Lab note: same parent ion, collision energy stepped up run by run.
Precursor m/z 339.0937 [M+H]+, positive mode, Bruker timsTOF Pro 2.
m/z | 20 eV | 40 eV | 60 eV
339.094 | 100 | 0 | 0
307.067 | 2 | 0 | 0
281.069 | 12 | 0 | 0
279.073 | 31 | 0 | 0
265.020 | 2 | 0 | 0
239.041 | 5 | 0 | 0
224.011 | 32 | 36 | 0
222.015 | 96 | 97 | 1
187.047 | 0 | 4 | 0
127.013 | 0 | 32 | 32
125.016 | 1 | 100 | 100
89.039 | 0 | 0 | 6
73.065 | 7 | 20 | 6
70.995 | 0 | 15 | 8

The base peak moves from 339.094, C16H20ClN2O2S+, at the lowest energy to 125.016, C5H5N2S+, at the highest.
Question: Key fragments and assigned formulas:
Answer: 279.073 C14H16ClN2S+, 222.015 C11H9ClNS+, 125.016 C5H5N2S+, 73.065 C4H9O+
Question: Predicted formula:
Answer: C16H19ClN2O2S
Question: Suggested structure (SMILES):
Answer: c1(Cl)ccc(Cc2nc(CNC(=O)C(CC)OC)cs2)cc1
